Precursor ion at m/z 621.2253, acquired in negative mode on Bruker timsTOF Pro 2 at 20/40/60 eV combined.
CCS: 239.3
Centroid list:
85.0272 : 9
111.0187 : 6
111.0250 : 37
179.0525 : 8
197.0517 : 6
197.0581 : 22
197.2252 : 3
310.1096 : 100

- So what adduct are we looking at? [2M-H]-
- Monoisotopic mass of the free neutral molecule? 311.1169
- What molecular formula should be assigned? C15H18FNO5
- Annotation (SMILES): CCC(Oc1ccccc1F)C(=O)N1CCOCC1C(=O)O
